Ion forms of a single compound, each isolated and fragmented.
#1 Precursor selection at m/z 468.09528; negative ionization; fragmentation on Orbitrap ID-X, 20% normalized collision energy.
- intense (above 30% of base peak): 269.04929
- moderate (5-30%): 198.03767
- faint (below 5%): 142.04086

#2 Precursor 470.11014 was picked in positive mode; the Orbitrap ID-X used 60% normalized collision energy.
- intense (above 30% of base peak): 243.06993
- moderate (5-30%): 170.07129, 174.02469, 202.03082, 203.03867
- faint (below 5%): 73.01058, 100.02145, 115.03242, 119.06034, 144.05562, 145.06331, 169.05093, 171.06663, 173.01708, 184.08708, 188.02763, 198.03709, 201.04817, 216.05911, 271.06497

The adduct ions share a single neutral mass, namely 469.1026 from 468.09528 as [M-H]-; 469.1029 from 470.11014 as [M+H]+.
{"formula": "C25H19N5OS2", "fragments": "from the [M+H]+ precursor, 243.06993 C12H11N4S+, 203.03867 C9H7N4S+, 202.03082 C9H6N4S+, 169.05093 C9H5N4+", "smiles": "CCC(Sc1nnc2c(n1)[nH]c1ccccc12)C(=O)N1c2ccccc2Sc2ccccc21", "name": "inauhzin"}
